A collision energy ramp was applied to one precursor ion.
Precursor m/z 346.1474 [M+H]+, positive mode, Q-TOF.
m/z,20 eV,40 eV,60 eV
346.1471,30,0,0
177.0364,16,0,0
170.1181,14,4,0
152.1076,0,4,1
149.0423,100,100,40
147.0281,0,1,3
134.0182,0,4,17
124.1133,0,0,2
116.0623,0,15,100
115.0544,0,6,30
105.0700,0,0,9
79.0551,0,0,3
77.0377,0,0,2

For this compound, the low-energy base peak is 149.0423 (C9H9S+) and the high-energy base peak is 116.0623 (C9H8+).
{"fragments": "177.0364 C10H9OS+, 170.1181 C9H16NO2+, 149.0423 C9H9S+, 134.0182 C8H6S+, 116.0623 C9H8+, 115.0544 C9H7+", "formula": "C19H23NO3S", "smiles": "O=C(O)C1CCN(C(=O)C2CCSc3ccccc32)C2CCCC12", "name": "1-(3,4-dihydro-2H-1-benzothiopyran-4-carbonyl)-octahydro-1H-cyclopenta[b]pyridine-4-carboxylic acid"}
